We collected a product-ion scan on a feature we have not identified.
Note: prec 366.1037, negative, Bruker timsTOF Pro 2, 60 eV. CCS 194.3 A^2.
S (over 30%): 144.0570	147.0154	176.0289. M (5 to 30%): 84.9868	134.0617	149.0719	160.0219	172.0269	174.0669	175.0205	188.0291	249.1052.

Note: [M-H]- assumed; M = 366.1037 + 1.0073 = 367.1110 Da.
formula_candidates=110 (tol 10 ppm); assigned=C18H17N5O2S; error=+1.9 ppm; rdbe=13
Given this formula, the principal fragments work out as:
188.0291 C9H6N3S-, loss of C9H10N2O2
176.0289 C8H6N3S-, loss of C10H10N2O2
149.0719 C8H9N2O-, loss of C10H7N3OS
147.0154 C8H5NS-, loss of C10H11N4O2
144.0570 C8H6N3-, loss of C10H10N2O2S
Possible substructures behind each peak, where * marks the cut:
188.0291 *CSc1nnc(-c2ccccc2)[nH]1
176.0289 *Sc1nnc(-c2ccccc2)[nH]1
149.0719 *Nc1ccc(NC(C)=O)cc1
144.0570 *c1nnc(-c2ccccc2)[nH]1
These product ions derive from CC(=O)Nc1ccc(NC(=O)CSc2nnc(-c3ccccc3)[nH]2)cc1, molecular formula C18H17N5O2S.
